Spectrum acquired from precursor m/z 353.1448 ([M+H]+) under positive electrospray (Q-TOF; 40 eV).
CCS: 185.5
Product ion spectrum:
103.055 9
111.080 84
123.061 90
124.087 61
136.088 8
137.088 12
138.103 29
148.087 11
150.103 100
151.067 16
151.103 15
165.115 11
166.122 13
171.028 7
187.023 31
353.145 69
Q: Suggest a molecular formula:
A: C16H21FN4O2S
Q: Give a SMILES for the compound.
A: CCc1nc2n(n1)CC(NS(=O)(=O)c1cc(C)c(F)c(C)c1)CC2
